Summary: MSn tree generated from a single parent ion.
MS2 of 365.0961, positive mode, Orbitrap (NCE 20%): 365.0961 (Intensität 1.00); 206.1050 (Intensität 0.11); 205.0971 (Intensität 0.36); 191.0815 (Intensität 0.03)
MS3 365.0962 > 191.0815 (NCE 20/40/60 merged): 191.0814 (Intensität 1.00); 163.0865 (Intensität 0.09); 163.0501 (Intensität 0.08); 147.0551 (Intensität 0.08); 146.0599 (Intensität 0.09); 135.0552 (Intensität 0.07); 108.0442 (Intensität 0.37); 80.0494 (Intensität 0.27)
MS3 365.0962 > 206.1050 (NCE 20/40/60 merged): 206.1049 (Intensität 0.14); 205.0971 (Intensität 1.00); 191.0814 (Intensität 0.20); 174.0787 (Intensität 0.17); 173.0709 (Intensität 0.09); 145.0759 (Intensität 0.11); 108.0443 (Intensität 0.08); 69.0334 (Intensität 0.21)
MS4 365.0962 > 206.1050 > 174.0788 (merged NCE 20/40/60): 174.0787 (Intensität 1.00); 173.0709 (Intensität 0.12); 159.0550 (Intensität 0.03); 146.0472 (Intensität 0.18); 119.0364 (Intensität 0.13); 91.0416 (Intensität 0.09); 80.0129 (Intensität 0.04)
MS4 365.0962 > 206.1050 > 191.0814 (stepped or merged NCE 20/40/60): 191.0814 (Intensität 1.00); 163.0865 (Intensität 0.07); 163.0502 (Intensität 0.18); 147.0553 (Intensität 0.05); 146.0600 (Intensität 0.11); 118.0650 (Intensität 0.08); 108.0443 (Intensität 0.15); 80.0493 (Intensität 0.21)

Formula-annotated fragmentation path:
C17H18FN2O4S+ -(C7H7FO2S)-> C10H11N2O2+
C17H18FN2O4S+ -(C6H4FO2S)-> C11H14N2O2+ -(CH4O)-> C10H10N2O+
C17H18FN2O4S+ -(C6H4FO2S)-> C11H14N2O2+ -(CH3)-> C10H11N2O2+
adduct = [M+H]+
formula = C17H17FN2O4S
smiles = c1cccc(S(=O)(=O)Nc2ccc(OC)c(N3CCCC3=O)c2)c1F
